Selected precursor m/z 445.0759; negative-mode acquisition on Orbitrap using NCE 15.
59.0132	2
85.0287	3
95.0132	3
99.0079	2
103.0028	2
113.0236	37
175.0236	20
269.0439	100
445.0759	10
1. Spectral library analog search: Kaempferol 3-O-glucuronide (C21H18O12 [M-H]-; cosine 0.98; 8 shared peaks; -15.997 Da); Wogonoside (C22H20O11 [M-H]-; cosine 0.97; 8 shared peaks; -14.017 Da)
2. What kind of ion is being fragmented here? [M-H]-
3. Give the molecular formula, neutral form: C21H18O11
4. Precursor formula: C21H17O11-
5. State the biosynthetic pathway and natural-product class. Shikimates and Phenylpropanoids / Flavonoids
6. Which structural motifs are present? carboxylic acid, phenol, alcohol, glycoside, benzene ring
7. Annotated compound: Baicalin
8. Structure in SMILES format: O=C(O)C1OC(Oc2cc3oc(-c4ccccc4)cc(=O)c3c(O)c2O)C(O)C(O)C1O
9. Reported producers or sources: Scutellaria baicalensis, Scutellaria lateriflora, Scutellaria barbata, among others
